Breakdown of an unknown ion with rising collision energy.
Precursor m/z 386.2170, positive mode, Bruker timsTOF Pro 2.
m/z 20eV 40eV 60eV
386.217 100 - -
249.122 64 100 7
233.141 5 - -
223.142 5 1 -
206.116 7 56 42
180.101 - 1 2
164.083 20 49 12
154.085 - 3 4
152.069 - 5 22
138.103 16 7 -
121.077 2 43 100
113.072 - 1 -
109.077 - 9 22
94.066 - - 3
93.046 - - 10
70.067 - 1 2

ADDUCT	[M+H]+
FORMULA	C18H26F3N5O
SMILES	Cc1cncc(CCNC(=O)NC2CC(N3CCC(C(F)(F)F)CC3)C2)n1
